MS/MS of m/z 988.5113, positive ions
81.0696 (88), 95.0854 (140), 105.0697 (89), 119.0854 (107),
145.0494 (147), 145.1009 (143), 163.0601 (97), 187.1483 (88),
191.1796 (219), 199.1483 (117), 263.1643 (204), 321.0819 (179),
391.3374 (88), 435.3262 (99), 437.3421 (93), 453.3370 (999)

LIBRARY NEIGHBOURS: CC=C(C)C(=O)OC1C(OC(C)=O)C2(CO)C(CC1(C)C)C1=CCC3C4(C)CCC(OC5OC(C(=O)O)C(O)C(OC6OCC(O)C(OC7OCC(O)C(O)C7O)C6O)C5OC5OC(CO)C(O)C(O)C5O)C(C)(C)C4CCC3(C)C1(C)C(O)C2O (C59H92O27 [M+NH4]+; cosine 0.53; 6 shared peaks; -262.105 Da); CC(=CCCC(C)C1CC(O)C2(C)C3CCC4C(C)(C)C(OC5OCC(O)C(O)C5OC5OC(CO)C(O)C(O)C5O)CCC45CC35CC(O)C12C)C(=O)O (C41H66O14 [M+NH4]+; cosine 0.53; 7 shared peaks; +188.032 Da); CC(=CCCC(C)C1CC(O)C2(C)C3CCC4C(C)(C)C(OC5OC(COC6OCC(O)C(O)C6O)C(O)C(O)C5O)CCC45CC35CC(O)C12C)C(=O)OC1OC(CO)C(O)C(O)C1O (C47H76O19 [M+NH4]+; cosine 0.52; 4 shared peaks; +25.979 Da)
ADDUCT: [M+NH4]+
NEUTRAL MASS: 970.4773
FORMULA: C48H74O20
CLASS: Prenol lipids / Terpene glycosides
SMILES: O(C1OC(C(=O)O)C(O)C(O)C1OC1OC(CO)C(O)C(O)C1O)C1CCC2(C)C(CCC3(C)C2CC=C2C4CC(C)(C)C(OC5OC(CO)C(O)C(O)C5O)CC4(C(=O)O)C=CC23C)C1(C)C
INSTRUMENT: Orbitrap ID-X, MSn scans merged into one pseudo-MS2
COLLISION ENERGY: stepped or merged NCE 15/20/40/60
